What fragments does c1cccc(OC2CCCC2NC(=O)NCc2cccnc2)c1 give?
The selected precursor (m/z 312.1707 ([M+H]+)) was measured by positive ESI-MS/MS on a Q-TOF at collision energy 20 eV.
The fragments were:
strong (>30%): 84.0810 [C5H10N+] 178.1235 [C11H16NO+] 312.1715 [C18H22N3O2+]
medium (5-30%): 135.0560 [C7H7N2O+]
weak (<5%): 109.0765 [C6H9N2+] 161.0966 [C11H13O+]
CCS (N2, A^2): 168.2
